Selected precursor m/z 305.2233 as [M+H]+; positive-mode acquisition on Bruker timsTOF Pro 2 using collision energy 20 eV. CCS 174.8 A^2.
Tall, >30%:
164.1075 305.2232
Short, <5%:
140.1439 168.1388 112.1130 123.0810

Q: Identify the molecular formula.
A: C18H28N2O2
Q: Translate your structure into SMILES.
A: C1CCN(C(C)C(=O)N(C)C2CCCCC2)Cc2ccoc21
